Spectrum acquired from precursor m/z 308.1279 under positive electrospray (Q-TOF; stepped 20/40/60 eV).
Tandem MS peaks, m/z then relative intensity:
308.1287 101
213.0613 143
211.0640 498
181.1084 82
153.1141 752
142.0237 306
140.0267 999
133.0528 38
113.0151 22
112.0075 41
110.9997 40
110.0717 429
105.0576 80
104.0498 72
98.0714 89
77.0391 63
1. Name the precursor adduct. [M+H]+
2. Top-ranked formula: C14H18ClN5O
3. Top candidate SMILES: Cc1nnc(CN(C)CC(=O)Nc2ccc(Cl)cc2)n1C
